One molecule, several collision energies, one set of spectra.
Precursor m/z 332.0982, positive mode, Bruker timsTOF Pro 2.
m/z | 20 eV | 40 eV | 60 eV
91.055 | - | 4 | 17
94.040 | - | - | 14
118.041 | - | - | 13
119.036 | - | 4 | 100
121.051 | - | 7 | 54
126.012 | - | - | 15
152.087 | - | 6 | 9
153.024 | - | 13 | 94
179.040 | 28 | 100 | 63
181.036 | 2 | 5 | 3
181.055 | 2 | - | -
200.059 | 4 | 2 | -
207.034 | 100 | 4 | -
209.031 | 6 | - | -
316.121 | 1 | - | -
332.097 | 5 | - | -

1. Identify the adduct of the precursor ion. [M+H]+
2. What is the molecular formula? C15H14FN5OS
3. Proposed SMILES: Cc1ccc(F)cc1NC(=O)C(C)Sc1ncnc2[nH]cnc12
